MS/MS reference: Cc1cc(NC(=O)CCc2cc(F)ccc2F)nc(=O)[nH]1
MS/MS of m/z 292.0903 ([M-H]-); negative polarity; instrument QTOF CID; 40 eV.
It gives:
```
ion at 81.046, 36 C4H5N2-
ion at 124.051, 100 C5H6N3O-
ion at 162.036, 3 C9H5FNO-
ion at 164.051, 6
```
CCS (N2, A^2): 169.2
